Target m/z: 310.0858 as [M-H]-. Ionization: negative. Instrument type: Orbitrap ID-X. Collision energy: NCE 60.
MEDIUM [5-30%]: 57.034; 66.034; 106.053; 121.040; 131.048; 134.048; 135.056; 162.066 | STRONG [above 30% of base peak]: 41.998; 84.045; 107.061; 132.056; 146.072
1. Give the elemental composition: C13H17N3O4S
2. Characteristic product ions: 41.998 = cyanate
3. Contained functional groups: amide, sulfonamide, pyridine, morpholine
4. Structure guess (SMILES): CNS(=O)(=O)c1ccc(C(=O)N2CCOCC23CC3)cn1
